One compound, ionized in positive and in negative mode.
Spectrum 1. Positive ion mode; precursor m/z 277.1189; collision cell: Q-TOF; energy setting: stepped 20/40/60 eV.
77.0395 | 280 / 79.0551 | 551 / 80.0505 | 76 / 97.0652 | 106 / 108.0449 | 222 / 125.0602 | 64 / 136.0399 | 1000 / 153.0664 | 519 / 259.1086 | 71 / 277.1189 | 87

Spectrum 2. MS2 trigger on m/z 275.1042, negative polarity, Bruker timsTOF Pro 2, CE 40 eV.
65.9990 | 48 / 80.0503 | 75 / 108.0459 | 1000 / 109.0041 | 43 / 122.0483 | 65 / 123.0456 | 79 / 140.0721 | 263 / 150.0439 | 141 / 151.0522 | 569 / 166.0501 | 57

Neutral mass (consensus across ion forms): 276.1116 from 277.1189 as [M+H]+; 276.1115 from 275.1042 as [M-H]-
1. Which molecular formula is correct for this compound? C14H16N2O4
2. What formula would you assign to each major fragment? from the [M-H]- precursor, 151.0522 C7H7N2O2-; 150.0439 C7H6N2O2-; 140.0721 C7H10NO2-; 123.0456 C7H7O2-; 108.0459 C6H6NO-
3. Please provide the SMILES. C1(NC(=O)c2ncoc2C2CC2)CC(C(=O)O)C2CC12
4. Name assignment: rac-(1R,2R,4S,5S)-4-(5-cyclopropyl-1,3-oxazole-4-amido)bicyclo[3.1.0]hexane-2-carboxylic acid
